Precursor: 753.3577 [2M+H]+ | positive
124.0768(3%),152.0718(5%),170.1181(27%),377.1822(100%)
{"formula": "C18H24N4O5", "groups": "ester; amide; tertiary amine; benzene ring; piperidine", "smiles": "CCOC(=O)C1CCCN(CC(=O)Nc2cc(C(N)=O)cc(C(N)=O)c2)C1", "instrument": "Bruker timsTOF Pro 2", "collision_energy": "20/40/60 eV combined", "ccs": "266.1"}
